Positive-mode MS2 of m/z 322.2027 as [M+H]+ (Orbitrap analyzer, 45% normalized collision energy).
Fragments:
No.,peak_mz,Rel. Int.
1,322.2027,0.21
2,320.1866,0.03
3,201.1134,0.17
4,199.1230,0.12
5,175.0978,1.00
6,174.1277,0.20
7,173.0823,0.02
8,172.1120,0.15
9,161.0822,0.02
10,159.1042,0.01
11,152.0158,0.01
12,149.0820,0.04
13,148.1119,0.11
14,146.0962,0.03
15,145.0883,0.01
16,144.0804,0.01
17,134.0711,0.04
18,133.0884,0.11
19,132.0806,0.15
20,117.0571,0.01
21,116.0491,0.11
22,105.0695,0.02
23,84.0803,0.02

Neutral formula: C19H23N5
Annotation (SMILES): n1cccc2nc(N3CCN(c4cccc(C)c4C)CC3)n(C)c12
